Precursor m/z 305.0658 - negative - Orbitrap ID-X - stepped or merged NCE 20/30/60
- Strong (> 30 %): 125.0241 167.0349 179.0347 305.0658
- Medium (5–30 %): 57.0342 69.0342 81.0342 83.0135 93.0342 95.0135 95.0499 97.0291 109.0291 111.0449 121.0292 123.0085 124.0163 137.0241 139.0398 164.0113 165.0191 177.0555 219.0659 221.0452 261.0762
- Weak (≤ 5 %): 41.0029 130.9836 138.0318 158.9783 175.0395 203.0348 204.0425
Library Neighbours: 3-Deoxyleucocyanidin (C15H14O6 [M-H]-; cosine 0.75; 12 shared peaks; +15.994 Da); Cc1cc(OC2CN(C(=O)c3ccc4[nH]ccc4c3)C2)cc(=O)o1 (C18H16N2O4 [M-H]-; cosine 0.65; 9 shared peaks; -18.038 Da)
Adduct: [M-H]-
Candidate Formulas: C10H14F4O6 (+1.4 ppm), C15H14O7 (-2.9 ppm), C12H14N6S2 (+3.1 ppm); 32 CHNOPSFCl formulas within 5 ppm
Formula: C15H14O7
Np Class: Shikimates and Phenylpropanoids; Flavonoids
Groups: phenol; alcohol; benzene ring
Smiles: Oc1cc(O)c2c(c1)OC(c1cc(O)c(O)c(O)c1)C(O)C2
Name: (-)-Epigallocatechin
Reported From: Camellia sinensis, Vitis vinifera and 151 more
